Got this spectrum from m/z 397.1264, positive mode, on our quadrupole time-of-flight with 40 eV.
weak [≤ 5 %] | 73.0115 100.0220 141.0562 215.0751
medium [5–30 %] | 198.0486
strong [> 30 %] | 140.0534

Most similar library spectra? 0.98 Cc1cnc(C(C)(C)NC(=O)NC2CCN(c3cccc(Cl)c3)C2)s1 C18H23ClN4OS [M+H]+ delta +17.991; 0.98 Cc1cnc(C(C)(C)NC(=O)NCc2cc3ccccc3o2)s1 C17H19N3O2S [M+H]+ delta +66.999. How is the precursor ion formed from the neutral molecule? [M+H]+. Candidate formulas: C18H22ClFN4OS (+1.1 ppm), C11H18F6N6OS (+6.1 ppm), C21H18F2N4S (-7.3 ppm); 175 CHNOPSFCl formulas within 10 ppm. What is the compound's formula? C18H22ClFN4OS. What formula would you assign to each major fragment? 198.0486 C10H10ClFN+, 140.0534 C7H10NS+. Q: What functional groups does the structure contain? aniline nitrogen, urea, benzene ring, pyrrolidine, thiazole, aryl fluoride, aryl chloride. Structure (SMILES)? Cc1cnc(C(C)(C)NC(=O)NC2CCN(c3ccc(Cl)c(F)c3)C2)s1.
